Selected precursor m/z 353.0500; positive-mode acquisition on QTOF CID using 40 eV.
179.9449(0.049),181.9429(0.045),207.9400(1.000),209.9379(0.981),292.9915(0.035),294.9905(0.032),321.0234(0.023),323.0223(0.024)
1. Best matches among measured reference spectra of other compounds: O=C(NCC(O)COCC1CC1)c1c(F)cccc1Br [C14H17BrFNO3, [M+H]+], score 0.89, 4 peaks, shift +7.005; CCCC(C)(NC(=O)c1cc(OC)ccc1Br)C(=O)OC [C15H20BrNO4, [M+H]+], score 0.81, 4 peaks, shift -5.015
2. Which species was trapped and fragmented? [M+H]+
3. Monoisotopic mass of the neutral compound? 352.0423
4. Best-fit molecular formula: C15H17BrN2O3
5. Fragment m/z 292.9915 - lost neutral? C3H8O
6. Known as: 2-bromo-3-[3-(2-methoxyethyl)morpholine-4-carbonyl]benzonitrile
7. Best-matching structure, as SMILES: COCCC1COCCN1C(=O)c1cccc(C#N)c1Br
